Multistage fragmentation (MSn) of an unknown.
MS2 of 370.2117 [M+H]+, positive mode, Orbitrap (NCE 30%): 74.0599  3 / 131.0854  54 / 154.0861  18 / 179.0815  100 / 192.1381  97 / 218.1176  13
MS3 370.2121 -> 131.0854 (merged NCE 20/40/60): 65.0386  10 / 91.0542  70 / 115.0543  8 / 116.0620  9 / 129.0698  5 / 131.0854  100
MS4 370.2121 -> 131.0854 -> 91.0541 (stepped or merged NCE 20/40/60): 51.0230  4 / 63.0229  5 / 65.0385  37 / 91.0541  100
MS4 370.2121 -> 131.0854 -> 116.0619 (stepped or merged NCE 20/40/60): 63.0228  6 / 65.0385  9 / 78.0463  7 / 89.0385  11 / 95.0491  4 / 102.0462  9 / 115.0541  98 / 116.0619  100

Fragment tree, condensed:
C21H28N3O3+ -(C11H17N3O3)-> C10H11+ -(C3H4)-> C7H7+
C21H28N3O3+ -(C11H17N3O3)-> C10H11+ -(CH3)-> C9H8+
{"formula": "C21H27N3O3", "smiles": "O=C(NCc1noc2c1CCCC2)N1CCOC(CCc2ccccc2)C1"}
